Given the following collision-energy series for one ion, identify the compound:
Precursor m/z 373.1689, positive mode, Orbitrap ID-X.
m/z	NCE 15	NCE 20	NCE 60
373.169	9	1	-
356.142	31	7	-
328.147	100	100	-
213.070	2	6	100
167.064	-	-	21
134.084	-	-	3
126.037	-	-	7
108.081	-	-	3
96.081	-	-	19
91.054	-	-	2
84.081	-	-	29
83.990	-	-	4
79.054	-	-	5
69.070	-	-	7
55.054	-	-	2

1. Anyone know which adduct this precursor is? [M+H]+
2. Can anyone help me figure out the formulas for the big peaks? 356.142 C19H22N3O2S+; 328.147 C18H22N3OS+; 167.064 C8H11N2S+; 84.081 C5H10N+
3. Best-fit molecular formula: C19H24N4O2S
4. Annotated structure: CC(c1ccccc1)C(NC(=O)c1csc(N2CCCCC2)n1)C(N)=O
